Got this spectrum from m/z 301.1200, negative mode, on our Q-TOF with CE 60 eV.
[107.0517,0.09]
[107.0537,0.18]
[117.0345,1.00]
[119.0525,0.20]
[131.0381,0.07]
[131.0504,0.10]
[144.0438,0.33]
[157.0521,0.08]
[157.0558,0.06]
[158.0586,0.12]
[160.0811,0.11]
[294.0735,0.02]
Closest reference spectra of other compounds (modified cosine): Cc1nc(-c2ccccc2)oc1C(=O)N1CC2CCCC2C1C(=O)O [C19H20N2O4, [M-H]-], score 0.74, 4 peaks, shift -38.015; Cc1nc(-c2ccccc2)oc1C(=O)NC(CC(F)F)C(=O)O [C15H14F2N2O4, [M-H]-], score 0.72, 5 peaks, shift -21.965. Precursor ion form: [M-H]-. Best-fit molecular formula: C16H18N2O4. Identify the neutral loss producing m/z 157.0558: C6H10NO3. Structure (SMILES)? CN(Cc1cc2ccccc2o1)C(=O)C1CCC(C(=O)O)N1.
